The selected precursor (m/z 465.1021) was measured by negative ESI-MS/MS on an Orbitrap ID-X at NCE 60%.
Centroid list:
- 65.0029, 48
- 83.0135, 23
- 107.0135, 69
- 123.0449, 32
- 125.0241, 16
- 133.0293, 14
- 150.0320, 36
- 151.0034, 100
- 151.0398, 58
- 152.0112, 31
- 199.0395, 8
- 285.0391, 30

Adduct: [M-H]-
Neutral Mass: 466.1111
Precursor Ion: C21H21O12-
Fragments: 285.0391 C15H9O6-; 152.0112 C7H4O4-; 151.0398 C8H7O3-; 151.0034 C7H3O4-; 150.0320 C8H6O3-; 123.0449 C7H7O2-; 107.0135 C6H3O2-; 65.0029 C4HO-
Neutral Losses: C6H12O6 (a hexose) to 285.0391
Formula: C21H22O12
Rdbe: 11
Class: Flavonoids / Flavonoid glycosides
Np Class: Shikimates and Phenylpropanoids; Flavonoids
Groups: ketone; phenol; alcohol; glycoside; benzene ring
Name: Taxifolin-3-glucoside
Smiles: O=C1c2c(O)cc(O)cc2OC(c2ccc(O)c(O)c2)C1OC1OC(CO)C(O)C(O)C1O
Reported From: Tamarix senegalensis, Tamarix nilotica, Hibiscus mutabilis, among others
